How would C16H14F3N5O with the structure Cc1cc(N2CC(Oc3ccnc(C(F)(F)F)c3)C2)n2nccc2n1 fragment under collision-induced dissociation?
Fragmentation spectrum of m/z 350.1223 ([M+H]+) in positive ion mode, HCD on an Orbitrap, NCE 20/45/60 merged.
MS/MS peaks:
66.0335/5
83.0600/2
93.0444/4
108.0553/3
119.0601/7
125.0705/2
132.0554/9
134.0710/9
149.0820/8
160.0867/5
161.0820/60
172.0870/3
182.0411/4
187.0978/20
202.0471/4
350.1217/100
